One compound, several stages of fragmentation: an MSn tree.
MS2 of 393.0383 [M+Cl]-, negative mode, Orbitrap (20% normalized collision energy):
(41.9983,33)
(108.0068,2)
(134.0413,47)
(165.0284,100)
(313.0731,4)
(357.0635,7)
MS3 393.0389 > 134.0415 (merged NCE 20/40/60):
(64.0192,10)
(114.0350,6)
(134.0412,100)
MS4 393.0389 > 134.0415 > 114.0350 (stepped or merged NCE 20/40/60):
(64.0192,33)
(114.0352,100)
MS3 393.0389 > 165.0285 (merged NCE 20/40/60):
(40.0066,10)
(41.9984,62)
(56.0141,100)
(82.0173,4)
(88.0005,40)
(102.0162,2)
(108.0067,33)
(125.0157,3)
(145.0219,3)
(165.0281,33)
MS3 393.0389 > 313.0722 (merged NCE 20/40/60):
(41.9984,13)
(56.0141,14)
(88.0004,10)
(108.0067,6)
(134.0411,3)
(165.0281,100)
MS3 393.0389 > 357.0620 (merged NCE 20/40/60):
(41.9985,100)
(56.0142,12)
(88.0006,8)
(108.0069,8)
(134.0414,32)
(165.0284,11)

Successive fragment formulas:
C14H10ClF4N4O3- -(CHClO2)-> C13H9F4N4O-
C14H10ClF4N4O3- -(ClH)-> C14H9F4N4O3-
MolecularFormula:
C14H10F4N4O3
Please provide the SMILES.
O=c1onc(Cc2ccc(F)cc2)n1Cc1nc(CC(F)(F)F)no1
